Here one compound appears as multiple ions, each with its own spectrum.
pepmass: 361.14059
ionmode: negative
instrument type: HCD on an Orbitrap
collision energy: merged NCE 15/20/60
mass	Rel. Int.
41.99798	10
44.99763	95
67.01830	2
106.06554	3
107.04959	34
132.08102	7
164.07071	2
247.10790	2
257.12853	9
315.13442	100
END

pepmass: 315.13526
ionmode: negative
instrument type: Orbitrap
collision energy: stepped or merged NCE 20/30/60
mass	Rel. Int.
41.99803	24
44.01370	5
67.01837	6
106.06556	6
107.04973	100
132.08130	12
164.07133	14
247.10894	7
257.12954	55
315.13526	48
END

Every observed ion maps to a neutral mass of 316.1424 from 361.14059 as [M+HCOO]-; 316.1425 from 315.13526 as [M-H]-.
Neutral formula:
C17H20N2O4
Major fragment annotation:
from the [M-H]- precursor, 257.12954 C15H17N2O2-; 164.07133 C9H10NO2-; 132.08130 C9H10N-; 107.04973 C7H7O-; 41.99803 CNO-
Best-matching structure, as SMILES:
Cc1ccccc1OCC(=O)NCCCNC(=O)c1ccco1
